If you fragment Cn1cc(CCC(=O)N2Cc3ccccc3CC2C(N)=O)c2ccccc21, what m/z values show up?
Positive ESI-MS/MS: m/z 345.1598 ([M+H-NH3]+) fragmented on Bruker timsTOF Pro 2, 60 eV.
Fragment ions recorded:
STRONG, over 30%: [144.081]
MEDIUM, 5 to 30%: [143.073	128.050	103.055	115.055]
WEAK, up to 5%: [132.081	77.039	130.065	127.054	117.071]
CCS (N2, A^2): 178.6
